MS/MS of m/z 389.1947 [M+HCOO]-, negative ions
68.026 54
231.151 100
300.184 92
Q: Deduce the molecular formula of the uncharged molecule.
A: C17H24N6O2
Q: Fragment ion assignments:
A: 300.184 C16H22N5O-; 231.151 C14H19N2O-; 68.026 C2H2N3-
Q: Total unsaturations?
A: 9
Q: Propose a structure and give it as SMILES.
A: CC(C)CC(NC(N)=O)C(=O)NCc1ccc(Cn2cncn2)cc1
Q: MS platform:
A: Bruker timsTOF Pro 2
Q: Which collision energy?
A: 40 eV
Q: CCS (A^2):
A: 199.8
